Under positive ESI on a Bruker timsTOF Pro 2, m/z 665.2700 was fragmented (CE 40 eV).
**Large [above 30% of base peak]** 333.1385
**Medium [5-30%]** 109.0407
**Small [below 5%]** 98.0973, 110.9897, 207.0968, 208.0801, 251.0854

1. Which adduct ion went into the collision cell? [2M+H]+
2. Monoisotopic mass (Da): 332.1307
3. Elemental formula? C16H20N4O2S
4. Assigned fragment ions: 109.0407 C5H5N2O+, 98.0973 C6H12N+
5. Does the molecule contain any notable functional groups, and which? amide, piperidine, thiophene, pyrazole
6. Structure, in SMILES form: Cn1cc(C(=O)NCC2CCN(C(=O)c3ccsc3)CC2)cn1
